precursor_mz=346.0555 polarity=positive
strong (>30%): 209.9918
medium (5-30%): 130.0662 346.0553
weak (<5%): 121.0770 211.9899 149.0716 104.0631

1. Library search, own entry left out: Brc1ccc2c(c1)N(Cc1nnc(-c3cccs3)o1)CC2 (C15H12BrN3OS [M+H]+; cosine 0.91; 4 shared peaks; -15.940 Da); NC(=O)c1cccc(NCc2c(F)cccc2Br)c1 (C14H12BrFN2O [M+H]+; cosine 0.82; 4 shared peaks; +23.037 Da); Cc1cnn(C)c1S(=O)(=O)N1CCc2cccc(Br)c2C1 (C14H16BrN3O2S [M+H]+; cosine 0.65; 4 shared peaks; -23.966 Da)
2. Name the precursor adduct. [M+H]+
3. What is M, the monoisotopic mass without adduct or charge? 345.0477
4. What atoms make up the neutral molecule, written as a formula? C16H16BrN3O
5. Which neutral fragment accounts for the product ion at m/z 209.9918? C7H8N2O
6. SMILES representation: O=C(CN1CCc2ccc(Br)cc21)NCc1ccccn1
7. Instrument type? Bruker timsTOF Pro 2
8. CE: stepped 20/40/60 eV
9. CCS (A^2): 170.8
